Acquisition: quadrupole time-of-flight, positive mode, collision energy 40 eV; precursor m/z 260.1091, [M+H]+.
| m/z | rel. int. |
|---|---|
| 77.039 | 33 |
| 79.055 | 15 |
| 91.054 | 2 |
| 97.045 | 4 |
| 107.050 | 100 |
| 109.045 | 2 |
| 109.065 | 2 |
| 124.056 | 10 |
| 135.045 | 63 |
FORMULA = C15H14FNO2
SMILES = c1c(C)cc(O)cc1C(=O)Nc1ccc(C)c(F)c1
